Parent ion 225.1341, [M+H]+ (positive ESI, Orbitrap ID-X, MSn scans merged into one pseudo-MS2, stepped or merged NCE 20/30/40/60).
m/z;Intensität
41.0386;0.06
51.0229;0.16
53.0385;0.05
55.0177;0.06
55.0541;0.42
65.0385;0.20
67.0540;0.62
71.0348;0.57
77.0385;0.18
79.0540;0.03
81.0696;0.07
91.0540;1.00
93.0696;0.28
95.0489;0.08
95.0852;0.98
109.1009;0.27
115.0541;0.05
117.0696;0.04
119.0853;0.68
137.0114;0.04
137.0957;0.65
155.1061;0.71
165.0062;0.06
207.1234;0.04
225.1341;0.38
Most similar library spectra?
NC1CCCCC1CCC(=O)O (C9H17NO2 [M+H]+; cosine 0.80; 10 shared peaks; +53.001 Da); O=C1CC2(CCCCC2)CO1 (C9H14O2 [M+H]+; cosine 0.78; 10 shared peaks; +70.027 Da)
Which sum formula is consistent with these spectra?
C10H16N4O2
Fragment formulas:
155.1061 C9H15O2+; 137.0957 C9H13O+; 119.0853 C9H11+; 95.0852 C7H11+; 93.0696 C7H9+; 71.0348 CH3N4+; 67.0540 C5H7+; 55.0541 C4H7+
Translate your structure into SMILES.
O=C(O)CC1(Cn2cnnn2)CCCCC1
